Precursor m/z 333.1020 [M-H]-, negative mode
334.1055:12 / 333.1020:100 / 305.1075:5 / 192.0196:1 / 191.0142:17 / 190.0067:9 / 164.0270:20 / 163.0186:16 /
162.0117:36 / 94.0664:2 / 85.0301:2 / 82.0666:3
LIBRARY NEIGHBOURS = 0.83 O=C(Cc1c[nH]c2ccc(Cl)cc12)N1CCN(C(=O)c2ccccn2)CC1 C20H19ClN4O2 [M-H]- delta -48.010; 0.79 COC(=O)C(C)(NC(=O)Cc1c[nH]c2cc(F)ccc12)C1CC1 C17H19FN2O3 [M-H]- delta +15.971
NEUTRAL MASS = 334.1084
FORMULA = C17H19ClN2O3
PRECURSOR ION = C17H18ClN2O3-
FRAGMENTS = 305.1075 C16H18ClN2O2-, 190.0067 C10H5ClNO-, 164.0270 C9H7ClN-, 162.0117 C9H5ClN-, 82.0666 C5H8N-
NEUTRAL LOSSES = CO (carbon monoxide) to 305.1075
RDBE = 9
SMILES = Clc1ccc2[nH]cc(CC(=O)N3CCOC4(CCOC4)C3)c2c1
INSTRUMENT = Bruker timsTOF Pro 2
COLLISION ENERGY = 40 eV
CCS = 171.2
